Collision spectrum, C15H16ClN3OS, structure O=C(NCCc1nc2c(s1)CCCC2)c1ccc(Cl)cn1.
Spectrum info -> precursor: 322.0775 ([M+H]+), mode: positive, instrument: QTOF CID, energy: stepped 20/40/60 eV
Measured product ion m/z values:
322.078 (35), 166.069 (100), 138.038 (12), 113.042 (2), 111.995 (3), 79.055 (5), 77.039 (2)
